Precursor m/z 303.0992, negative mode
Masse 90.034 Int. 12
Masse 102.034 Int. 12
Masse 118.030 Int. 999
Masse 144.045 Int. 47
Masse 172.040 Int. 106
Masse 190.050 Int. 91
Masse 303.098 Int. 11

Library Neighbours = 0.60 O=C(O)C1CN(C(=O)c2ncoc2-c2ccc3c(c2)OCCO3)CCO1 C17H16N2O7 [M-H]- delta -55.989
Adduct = [M-H]-
Candidate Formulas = C15H16N2O5 (+1.8 ppm), C13H18F2N2O2S (+2.5 ppm), C18H21ClS (+4.0 ppm), C15H25ClS2 (-7.1 ppm), C15H16F4O2 (-7.1 ppm); 49 CHNOPSFCl formulas within 10 ppm
Formula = C15H16N2O5
Precursor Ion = C15H15N2O5-
Fragments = 190.050 C10H8NO3-; 172.040 C10H6NO2-; 118.030 C7H4NO-
Smiles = CC(Oc1cccc(C#N)c1)C(=O)N1CCOCC1C(=O)O
Instrument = Bruker timsTOF Pro 2
Collision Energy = 20/40/60 eV combined
Ccs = 171.8
